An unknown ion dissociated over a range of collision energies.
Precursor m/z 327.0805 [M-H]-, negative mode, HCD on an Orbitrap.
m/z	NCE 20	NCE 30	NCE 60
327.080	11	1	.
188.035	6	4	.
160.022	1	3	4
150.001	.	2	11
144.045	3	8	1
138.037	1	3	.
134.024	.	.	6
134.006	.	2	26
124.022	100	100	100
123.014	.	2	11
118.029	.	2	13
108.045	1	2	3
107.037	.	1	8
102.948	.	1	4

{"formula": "C17H16N2O3S", "smiles": "COc1ccccc1NC(=O)CC1Sc2ccccc2NC1=O"}
